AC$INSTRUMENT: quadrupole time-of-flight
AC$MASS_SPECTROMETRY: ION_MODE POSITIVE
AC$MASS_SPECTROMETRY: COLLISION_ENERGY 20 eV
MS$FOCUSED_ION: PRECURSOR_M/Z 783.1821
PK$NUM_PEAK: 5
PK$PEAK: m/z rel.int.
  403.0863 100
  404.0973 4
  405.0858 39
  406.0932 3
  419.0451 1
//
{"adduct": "[2M+Na]+", "formula": "C18H21ClN2O3S", "precursor_ion": "C36H42Cl2N4NaO6S2+"}
